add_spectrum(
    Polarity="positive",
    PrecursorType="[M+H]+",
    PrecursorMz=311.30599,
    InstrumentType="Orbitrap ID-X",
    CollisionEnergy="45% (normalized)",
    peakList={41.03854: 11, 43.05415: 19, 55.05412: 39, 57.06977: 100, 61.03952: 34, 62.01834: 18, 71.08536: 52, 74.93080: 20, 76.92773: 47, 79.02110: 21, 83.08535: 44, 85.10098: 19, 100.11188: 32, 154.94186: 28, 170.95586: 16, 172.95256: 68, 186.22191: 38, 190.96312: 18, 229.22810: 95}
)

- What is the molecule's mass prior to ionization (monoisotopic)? 310.2984
- What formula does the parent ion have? C19H39N2O+
- What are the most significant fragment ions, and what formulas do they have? 229.22810 C13H29N2O+; 71.08536 C5H11+; 57.06977 C4H9+
- Fragment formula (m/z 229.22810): C13H29N2O+
- From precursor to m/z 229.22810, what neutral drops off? C6H10
- Substructure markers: 57.06977 = butyl cation
- Molecular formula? C19H38N2O
- Determine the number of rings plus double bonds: 2
- To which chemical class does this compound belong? Organic carbonic acids and derivatives / Ureas
- Substructure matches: urea, long alkyl chain
- Elucidated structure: CCCCCCCCCCCCNC(=O)NC1CCCCC1
- Compound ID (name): 1-cyclohexyl-3-dodecylurea
